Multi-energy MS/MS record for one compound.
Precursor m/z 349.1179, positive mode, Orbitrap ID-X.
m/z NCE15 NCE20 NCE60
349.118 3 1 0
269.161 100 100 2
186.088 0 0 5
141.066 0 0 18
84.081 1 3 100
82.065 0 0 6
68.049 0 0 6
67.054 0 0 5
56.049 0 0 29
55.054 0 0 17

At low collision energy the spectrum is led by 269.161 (C12H21N4O3+); at high energy, 84.081 (C5H10N+) takes over.
State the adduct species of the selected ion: [M+H]+
Give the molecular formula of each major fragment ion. 269.161 C12H21N4O3+, 141.066 C6H9N2O2+, 84.081 C5H10N+, 56.049 C3H6N+, 55.054 C4H7+
Which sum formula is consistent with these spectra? C12H20N4O6S
Top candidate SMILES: C12CCC(C(=O)NC3CCNCC3)N(C1)C(=O)N2OS(=O)(=O)O
Which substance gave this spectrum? Relebactam
